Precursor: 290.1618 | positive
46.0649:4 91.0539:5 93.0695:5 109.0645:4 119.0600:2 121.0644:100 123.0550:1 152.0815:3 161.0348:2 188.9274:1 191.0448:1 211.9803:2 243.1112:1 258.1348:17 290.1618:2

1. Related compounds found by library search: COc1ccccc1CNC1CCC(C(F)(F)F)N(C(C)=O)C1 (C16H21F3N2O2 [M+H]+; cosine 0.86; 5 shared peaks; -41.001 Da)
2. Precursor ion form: [M+H]+
3. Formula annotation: C14H19N5O2
4. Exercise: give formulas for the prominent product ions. 258.1348 C13H16N5O+; 121.0644 C8H9O+; 93.0695 C7H9+
5. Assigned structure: COc1ccccc1Cn1cc(CNC(=O)N(C)C)nn1
6. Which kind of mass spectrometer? Orbitrap ID-X
7. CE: NCE 30
